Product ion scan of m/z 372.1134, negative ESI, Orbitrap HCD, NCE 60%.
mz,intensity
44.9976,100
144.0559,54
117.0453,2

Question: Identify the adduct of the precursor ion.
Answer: [M+HCOO]-
Question: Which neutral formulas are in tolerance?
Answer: C16H17N5OS (-0.6 ppm), C17H23Cl2NO (-1.4 ppm), C13H18FN5O2S (-4.1 ppm), C11H21NO10 (-4.1 ppm), C18H18ClN3O (+4.1 ppm); 25 CHNOPSFCl formulas within 5 ppm
Question: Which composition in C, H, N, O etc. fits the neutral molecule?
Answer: C16H17N5OS
Question: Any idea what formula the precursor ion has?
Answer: C17H18N5O3S-
Question: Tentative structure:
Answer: n1cc(-c2ccncc2)cn1CCNC(=O)NCc1cccs1
